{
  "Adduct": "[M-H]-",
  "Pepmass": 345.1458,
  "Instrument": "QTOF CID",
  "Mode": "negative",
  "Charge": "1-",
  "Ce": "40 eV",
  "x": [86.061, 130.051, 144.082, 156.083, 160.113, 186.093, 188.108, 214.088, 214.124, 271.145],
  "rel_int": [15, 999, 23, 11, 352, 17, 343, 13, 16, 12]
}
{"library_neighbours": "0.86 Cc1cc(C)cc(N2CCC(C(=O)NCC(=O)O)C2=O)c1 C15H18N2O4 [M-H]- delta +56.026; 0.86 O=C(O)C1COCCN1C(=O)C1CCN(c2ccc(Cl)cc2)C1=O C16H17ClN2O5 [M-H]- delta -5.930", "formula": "C18H22N2O5", "precursor_ion": "C18H21N2O5-", "fragments": "188.108 C12H14NO-; 160.113 C11H14N-; 130.051 C5H8NO3-", "smiles": "Cc1ccc(N2CCC(C(=O)N3CCOCC3C(=O)O)C2=O)cc1C"}
